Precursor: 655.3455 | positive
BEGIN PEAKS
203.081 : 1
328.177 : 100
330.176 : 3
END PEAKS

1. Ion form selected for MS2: [2M+H]+
2. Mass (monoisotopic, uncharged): 327.1695
3. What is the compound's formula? C17H21N5O2
4. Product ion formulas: 328.177 C17H22N5O2+
5. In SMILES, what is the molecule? CCCc1cc(NC(=O)c2cccc(N3CCCNC3=O)c2)n[nH]1
6. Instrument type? Bruker timsTOF Pro 2
7. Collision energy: 20 eV
8. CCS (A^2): 263.9
